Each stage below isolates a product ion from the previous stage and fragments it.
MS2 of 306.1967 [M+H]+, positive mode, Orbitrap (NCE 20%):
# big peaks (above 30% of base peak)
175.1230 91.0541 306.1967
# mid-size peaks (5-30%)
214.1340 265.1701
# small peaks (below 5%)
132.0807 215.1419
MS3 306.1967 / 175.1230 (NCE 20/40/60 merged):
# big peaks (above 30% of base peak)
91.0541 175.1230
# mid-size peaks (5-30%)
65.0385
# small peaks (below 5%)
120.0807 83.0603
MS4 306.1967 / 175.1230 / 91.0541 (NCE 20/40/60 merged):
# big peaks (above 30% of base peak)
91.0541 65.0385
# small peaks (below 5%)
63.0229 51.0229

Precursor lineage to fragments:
C20H24N3+, minus C9H9N gives C11H15N2+, minus C4H8N2 gives C7H7+
Molecular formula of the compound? C20H23N3. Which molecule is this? (S)-2-(1,4-Dibenzylpiperazin-2-yl)acetonitrile. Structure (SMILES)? c1ccccc1CN1CCN(Cc2ccccc2)CC1CC#N.
